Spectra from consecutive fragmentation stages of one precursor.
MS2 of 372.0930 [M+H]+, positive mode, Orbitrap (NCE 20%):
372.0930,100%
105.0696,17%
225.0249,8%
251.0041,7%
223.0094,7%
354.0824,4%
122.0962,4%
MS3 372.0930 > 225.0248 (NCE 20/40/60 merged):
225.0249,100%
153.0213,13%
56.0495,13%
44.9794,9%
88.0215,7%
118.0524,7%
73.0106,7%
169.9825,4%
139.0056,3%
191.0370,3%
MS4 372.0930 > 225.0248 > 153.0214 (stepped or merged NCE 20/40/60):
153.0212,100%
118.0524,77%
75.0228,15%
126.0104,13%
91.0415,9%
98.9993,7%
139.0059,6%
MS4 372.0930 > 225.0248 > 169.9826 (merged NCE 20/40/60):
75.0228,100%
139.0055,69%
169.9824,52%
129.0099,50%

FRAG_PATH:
C19H19ClN3OS+ -(C9H9NO)-> C10H10ClN2S+ -(C3H5N)-> C7H5ClNS+
Q: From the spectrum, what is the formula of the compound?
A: C19H18ClN3OS
Q: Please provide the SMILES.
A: c1cccc(CCNC(=O)Cc2csc(Nc3cccc(Cl)c3)n2)c1
